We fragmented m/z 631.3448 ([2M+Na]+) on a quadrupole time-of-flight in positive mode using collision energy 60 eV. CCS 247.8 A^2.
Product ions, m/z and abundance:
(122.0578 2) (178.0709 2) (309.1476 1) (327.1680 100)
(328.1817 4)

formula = C17H24N2O3
fragments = 327.1680 C17H24N2NaO3+
groups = amide, benzene ring
smiles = Cc1ccc(C)c(OCCC(=O)NCCNC(=O)C2CC2)c1
